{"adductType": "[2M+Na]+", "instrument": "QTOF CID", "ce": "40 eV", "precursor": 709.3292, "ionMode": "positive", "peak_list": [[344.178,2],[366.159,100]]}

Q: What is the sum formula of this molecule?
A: C19H22FN3O2
Q: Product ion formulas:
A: 366.159 C19H22FN3NaO2+
